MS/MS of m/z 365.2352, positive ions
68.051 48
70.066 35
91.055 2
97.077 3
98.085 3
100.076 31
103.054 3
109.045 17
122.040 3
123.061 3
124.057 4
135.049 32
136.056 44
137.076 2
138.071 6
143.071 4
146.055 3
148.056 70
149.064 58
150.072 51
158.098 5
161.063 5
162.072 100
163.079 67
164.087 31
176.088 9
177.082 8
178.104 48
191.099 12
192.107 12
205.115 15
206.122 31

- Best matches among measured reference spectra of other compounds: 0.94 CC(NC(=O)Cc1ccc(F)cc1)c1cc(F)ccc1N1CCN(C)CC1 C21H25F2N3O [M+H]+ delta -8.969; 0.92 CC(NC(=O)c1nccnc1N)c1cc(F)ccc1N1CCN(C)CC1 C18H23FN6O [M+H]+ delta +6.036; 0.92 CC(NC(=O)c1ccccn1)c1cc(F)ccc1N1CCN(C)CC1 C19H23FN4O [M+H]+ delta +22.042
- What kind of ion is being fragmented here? [M+H]+
- What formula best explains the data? C19H29FN4O2
- Key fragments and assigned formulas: 163.079 C10H10FN+, 162.072 C10H9FN+, 150.072 C9H9FN+, 149.064 C9H8FN+, 148.056 C9H7FN+
- For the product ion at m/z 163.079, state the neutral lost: C9H20N3O2
- Equivalents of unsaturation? 7
- SMILES: N1CC(OC)CC1C(=O)NC(C)c1cc(F)ccc1N1CCN(C)CC1
- Instrument: Bruker timsTOF Pro 2
- Which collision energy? 60 eV
- CCS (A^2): 180.5
